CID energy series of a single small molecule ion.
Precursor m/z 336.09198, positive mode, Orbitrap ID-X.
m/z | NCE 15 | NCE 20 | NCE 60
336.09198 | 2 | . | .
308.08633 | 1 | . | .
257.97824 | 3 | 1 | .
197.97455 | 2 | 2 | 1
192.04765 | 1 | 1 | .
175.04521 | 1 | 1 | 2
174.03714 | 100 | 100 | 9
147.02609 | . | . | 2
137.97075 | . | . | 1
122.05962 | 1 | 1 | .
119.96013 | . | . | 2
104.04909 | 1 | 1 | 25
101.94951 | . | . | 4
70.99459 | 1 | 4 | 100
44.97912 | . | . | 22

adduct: [M+H]+
fragments: 174.03714 C10H8NS+
formula: C17H13N5OS
smiles: c1ccc(-c2nc(COc3cccc(-n4cnnn4)c3)cs2)cc1
name: 1-{3-[(2-phenyl-1,3-thiazol-4-yl)methoxy]phenyl}-1H-tetrazole
